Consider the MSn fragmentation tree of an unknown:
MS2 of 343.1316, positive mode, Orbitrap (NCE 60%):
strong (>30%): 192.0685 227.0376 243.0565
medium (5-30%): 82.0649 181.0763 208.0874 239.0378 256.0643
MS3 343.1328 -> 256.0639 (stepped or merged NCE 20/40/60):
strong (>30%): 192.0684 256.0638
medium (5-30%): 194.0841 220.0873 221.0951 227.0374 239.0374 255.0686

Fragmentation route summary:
C18H20ClN4O+ -(C4H9NO)-> C14H11ClN3+
The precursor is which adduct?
[M+H]+
Which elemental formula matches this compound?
C18H19ClN4O
Q: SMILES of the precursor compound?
C[N+]1([O-])CCN(C2=Nc3cc(Cl)ccc3Nc3ccccc32)CC1
Which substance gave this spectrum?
Clozapine N-oxide
